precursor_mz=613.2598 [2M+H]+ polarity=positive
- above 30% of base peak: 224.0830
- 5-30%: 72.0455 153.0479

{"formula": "C15H19ClN4O", "fragments": "224.0830 C12H15ClNO+; 153.0479 C9H10Cl+; 72.0455 C3H6NO+", "smiles": "Cc1nncn1CCNC(=O)C(C)(C)c1cccc(Cl)c1", "name": "2-(3-chlorophenyl)-2-methyl-N-[2-(3-methyl-4H-1,2,4-triazol-4-yl)ethyl]propanamide", "instrument": "Bruker timsTOF Pro 2", "collision_energy": "60 eV", "ccs": "240.2"}
